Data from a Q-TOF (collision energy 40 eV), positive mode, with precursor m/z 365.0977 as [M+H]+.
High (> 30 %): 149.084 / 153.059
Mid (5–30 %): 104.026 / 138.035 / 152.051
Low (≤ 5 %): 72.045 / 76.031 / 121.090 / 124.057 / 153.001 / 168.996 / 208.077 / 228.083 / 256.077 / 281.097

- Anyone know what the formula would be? C17H17FN2O4S
- What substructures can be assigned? amide, aniline nitrogen, sulfonamide, benzene ring, aryl fluoride
- Structure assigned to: 3-[(5-fluoro-3,4-dihydro-2H-1,4-benzoxazin-4-yl)sulfonyl]-N,N-dimethylbenzamide
- Structural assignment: CN(C)C(=O)c1cccc(S(=O)(=O)N2CCOc3cccc(F)c32)c1
